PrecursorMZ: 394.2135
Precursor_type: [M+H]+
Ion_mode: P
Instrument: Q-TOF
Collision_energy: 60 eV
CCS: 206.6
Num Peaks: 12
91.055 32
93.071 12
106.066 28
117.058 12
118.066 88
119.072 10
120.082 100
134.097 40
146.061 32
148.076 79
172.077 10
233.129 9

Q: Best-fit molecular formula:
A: C23H27N3O3
Q: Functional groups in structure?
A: amide, aniline nitrogen, benzene ring, morpholine
Q: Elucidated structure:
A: Cc1c(NCC(=O)N2c3ccccc3CC2C)cccc1C(=O)N1CCOCC1
Q: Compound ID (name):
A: 1-(2-methyl-2,3-dihydro-1H-indol-1-yl)-2-{[2-methyl-3-(morpholine-4-carbonyl)phenyl]amino}ethan-1-one
